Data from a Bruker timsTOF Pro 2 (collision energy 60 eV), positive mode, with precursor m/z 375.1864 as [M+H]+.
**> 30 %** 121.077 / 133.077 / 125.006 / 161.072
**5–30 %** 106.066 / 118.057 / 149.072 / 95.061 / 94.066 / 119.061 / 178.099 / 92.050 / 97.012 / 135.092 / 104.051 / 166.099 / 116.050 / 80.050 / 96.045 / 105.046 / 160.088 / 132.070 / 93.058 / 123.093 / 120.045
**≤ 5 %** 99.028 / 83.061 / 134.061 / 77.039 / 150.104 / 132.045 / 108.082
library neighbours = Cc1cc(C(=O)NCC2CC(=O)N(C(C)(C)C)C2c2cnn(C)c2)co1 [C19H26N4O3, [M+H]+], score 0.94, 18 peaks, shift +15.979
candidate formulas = C13H25F3N4O5 (+3.8 ppm), C19H26N4O2S (+3.9 ppm), C24H26N2S (-6.8 ppm), C19H29F2O3P (-8.3 ppm); 76 CHNOPSFCl formulas within 10 ppm
formula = C19H26N4O2S
precursor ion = C19H27N4O2S+
fragments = 133.077 C8H9N2+, 125.006 C6H5OS+, 121.077 C7H9N2+
groups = amide, lactam, thiophene, pyrazole
smiles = Cc1cc(C(=O)NCC2CC(=O)N(C(C)(C)C)C2c2cnn(C)c2)cs1
